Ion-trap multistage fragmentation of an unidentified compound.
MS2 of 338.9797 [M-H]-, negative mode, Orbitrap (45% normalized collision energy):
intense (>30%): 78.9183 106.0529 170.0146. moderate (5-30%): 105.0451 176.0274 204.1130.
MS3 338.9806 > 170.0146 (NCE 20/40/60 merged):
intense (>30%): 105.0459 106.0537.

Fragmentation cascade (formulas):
C13H12BrN2O2S- -(C7H6Br)-> C6H6N2O2S-
Question: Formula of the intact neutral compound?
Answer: C13H13BrN2O2S
Question: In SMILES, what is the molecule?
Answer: Cc1ccc(NS(=O)(=O)Cc2ccc(Br)cc2)nc1
Question: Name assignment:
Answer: (4-bromophenyl)-N-(5-methyl-2-pyridinyl)methanesulfonamide
